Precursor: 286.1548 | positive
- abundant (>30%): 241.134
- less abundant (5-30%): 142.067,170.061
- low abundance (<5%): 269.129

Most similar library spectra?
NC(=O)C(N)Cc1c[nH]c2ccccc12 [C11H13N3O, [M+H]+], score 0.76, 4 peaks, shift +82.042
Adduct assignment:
[M+H]+
Predicted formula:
C16H19N3O2
Main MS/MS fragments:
269.129 C16H17N2O2+; 241.134 C15H17N2O+; 170.061 C11H8NO+; 142.067 C10H8N+
Degrees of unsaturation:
9
Elucidated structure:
CCCC(NC(=O)c1nccc2c(C)cccc12)C(N)=O
Identity:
(2S)-2-[(5-methylisoquinolin-1-yl)formamido]pentanamide
MS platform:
Bruker timsTOF Pro 2
CE:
20 eV
Collision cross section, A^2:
166.8
